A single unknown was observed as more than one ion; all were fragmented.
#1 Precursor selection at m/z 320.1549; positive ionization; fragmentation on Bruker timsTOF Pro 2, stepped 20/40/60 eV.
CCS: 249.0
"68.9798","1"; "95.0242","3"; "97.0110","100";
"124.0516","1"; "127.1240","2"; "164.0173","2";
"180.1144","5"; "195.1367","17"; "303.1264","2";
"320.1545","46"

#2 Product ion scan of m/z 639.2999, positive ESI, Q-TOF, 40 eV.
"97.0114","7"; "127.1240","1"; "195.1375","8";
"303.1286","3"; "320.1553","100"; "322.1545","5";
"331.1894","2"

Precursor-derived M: 319.1476 from 320.1549 as [M+H]+, 319.1463 from 639.2999 as [2M+H]+.
Formula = C15H21N5OS
Fragments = from the [M+H]+ precursor, 97.0110 C5H5S+; 95.0242 C4H3N2O+
Smiles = CC(N)C1CCCN(C(=O)c2cn(Cc3cccs3)nn2)C1
